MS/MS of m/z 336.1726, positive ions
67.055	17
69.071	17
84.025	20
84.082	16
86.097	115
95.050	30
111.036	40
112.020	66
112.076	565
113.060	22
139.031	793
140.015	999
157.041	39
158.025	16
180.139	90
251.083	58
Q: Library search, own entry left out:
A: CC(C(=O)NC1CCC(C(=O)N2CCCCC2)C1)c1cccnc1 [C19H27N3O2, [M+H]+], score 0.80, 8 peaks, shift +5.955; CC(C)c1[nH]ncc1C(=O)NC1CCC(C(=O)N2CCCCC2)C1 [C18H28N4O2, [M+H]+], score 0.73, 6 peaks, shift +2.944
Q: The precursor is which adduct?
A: [M+H]+
Q: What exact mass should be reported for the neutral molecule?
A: 335.1645
Q: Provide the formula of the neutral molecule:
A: C17H22FN3O3
Q: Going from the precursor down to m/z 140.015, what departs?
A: C11H20N2O
Q: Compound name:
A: 5-fluoro-2-hydroxy-N-[(1S,3R)-3-(piperidine-1-carbonyl)cyclopentyl]pyridine-3-carboxamide
Q: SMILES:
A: O=C(NC1CCC(C(=O)N2CCCCC2)C1)c1cc(F)cnc1O
Q: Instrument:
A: Bruker timsTOF Pro 2
Q: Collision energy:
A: 40 eV
Q: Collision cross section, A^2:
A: 181.2
